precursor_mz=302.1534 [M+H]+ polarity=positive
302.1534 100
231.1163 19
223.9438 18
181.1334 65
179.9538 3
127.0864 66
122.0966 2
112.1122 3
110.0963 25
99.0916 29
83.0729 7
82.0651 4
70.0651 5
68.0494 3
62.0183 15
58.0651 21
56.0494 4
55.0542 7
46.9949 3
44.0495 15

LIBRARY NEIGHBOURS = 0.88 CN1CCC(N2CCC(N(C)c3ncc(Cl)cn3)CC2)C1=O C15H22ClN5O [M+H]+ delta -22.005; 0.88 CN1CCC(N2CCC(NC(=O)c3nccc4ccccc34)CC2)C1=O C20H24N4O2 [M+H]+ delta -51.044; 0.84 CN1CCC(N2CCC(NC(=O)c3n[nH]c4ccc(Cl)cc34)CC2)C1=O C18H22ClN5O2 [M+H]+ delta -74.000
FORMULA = C13H23N3O3S
FRAGMENTS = 181.1334 C10H17N2O+; 127.0864 C6H11N2O+; 99.0916 C5H11N2+
GROUPS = lactam, tertiary amine, sulfonamide, piperidine
SMILES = CN1CCC(N2CCC(NS(=O)(=O)C3CC3)CC2)C1=O
NAME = N-[1-(1-methyl-2-oxopyrrolidin-3-yl)piperidin-4-yl]cyclopropanesulfonamide
INSTRUMENT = Orbitrap ID-X
COLLISION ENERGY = stepped or merged NCE 20/30/60
